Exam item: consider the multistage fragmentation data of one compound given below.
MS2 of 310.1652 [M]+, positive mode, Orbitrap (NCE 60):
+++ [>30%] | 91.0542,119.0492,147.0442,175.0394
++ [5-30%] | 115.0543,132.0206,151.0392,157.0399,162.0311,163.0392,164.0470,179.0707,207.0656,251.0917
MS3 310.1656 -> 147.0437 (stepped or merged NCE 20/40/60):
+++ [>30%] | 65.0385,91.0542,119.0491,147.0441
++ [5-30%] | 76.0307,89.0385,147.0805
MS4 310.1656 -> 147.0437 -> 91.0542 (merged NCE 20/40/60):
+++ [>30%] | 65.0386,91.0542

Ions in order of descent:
C16H24NO5+ -(C7H17NO3)-> C9H7O2+ -(C2O2)-> C7H7+
{"formula": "C16H24NO5+", "np_class": "Shikimates and Phenylpropanoids > Phenylpropanoids (C6-C3) > Cinnamic acids and derivatives", "smiles": "COc1cc(C=CC(=O)OCC[N+](C)(C)C)cc(OC)c1O", "name": "sinapine iodide"}
